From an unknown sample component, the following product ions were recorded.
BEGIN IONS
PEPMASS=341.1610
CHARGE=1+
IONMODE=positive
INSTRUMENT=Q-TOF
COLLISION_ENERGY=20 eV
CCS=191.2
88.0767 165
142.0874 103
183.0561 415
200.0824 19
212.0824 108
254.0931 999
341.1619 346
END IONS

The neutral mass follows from [M+H]+ as 341.1610 - 1.0073 = 340.1537 Da.
50 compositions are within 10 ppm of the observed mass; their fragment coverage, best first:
C18H20N4O3 +0.5 ppm, 100%
C10H24N6O5S +2.5 ppm, 100%
C11H17FN10O2 +5.1 ppm, 100%
Rather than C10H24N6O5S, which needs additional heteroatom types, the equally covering C18H20N4O3 is selected (+0.5 ppm, RDBE 11).
Fragment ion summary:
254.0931 C14H12N3O2+, loss of morpholine (C4H9NO)
212.0824 C12H10N3O+, loss of C6H11NO2
183.0561 C11H7N2O+, loss of C7H14N2O2
142.0874 C7H12NO2+, loss of C11H9N3O
88.0767 C4H10NO+, loss of C14H11N3O2
Annotated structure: N-[3-(morpholin-4-yl)-3-oxopropyl]-2-phenylpyrimidine-5-carboxamide (C18H20N4O3), O=C(NCCC(=O)N1CCOCC1)c1cnc(-c2ccccc2)nc1
